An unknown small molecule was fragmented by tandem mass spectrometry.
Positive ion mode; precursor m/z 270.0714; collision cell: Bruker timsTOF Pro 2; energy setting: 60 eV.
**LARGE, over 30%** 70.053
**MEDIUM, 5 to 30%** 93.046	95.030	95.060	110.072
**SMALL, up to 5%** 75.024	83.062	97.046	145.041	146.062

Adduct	[M+H]+
Formula	C11H12FN3O2S
Smiles	Cc1n[nH]c(C)c1NS(=O)(=O)c1cccc(F)c1
